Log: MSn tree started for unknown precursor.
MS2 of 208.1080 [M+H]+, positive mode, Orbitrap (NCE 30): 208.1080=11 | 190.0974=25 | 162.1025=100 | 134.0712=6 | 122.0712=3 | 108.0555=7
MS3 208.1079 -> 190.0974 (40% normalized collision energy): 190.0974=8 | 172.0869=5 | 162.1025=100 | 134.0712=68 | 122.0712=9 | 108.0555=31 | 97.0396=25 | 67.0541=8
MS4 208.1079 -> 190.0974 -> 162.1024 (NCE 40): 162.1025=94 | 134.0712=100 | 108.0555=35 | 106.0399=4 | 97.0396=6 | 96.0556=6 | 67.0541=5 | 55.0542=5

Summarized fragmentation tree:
C10H14N3O2+ -(H2O)-> C10H12N3O+ -(CO)-> C9H12N3+
Question: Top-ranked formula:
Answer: C10H13N3O2
Question: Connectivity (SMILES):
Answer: O=C(O)C1CCCN(c2ncccn2)C1
